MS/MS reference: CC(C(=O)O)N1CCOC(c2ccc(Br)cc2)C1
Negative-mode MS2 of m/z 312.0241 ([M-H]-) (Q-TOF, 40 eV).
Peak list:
# strong (30-100%)
78.918 / 196.960
# medium (5-30%)
128.072
# weak (0-5%)
312.025
